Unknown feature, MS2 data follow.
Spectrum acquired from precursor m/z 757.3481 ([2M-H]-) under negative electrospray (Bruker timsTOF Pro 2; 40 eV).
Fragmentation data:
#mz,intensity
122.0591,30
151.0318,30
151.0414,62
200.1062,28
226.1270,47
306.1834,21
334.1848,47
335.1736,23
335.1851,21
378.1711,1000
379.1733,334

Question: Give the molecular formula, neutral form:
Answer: C23H25NO4
Question: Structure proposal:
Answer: O=C(Nc1cccc(COCCc2ccccc2)c1)C1CC2(C1)CC2C(=O)O
